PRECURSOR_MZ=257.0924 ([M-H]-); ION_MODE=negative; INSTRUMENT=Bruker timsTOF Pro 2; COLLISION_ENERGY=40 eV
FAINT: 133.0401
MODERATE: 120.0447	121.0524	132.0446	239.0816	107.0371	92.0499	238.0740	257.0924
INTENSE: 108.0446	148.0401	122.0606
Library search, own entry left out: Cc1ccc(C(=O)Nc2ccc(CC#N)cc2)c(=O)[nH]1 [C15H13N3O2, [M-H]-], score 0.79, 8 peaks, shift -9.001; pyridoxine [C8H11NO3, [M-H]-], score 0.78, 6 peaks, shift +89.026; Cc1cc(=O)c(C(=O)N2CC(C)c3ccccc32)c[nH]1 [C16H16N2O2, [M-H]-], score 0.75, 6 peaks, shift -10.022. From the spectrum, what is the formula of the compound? C14H14N2O3. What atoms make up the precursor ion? C14H13N2O3-. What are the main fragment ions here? 239.0816 C14H11N2O2-; 148.0401 C8H6NO2-; 132.0446 C8H6NO-; 122.0606 C7H8NO-; 121.0524 C7H7NO-; 120.0447 C7H6NO-; 108.0446 C6H6NO-; 107.0371 C6H5NO-. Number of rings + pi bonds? 9. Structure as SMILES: Cc1ccc(C(=O)Nc2ccc(O)cc2C)c(=O)[nH]1.
